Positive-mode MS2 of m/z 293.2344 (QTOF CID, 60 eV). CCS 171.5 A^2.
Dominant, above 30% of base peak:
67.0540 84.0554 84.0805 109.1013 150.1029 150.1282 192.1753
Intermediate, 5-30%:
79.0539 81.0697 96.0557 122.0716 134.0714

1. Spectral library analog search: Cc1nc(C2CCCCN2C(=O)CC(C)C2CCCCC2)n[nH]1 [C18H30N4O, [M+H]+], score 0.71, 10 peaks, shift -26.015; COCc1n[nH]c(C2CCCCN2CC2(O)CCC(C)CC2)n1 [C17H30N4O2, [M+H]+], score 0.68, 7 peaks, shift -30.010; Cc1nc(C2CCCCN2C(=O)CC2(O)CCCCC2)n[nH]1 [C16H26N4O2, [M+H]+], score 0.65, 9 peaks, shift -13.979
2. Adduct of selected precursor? [M+H]+
3. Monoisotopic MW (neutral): 292.2263
4. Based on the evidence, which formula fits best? C16H28N4O
5. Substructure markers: 84.0805 = tetrahydropyridinium (piperidine type)
6. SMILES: c1(C)nc(C2CCCCN2CC2(O)CCC(C)CC2)n[nH]1
